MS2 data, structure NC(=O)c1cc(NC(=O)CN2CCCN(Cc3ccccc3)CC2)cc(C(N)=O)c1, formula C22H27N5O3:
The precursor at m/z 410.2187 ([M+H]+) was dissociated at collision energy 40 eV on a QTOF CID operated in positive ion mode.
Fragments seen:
m/z 91.0548: 1.000
m/z 203.1552: 0.501
m/z 410.2202: 0.296
m/z 111.0925: 0.172
m/z 113.1081: 0.124
m/z 134.0971: 0.123
m/z 146.0969: 0.111
m/z 148.1126: 0.109
m/z 98.0843: 0.097
m/z 192.0776: 0.086
m/z 277.1301: 0.080
m/z 160.1123: 0.070
CCS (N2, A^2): 202.3
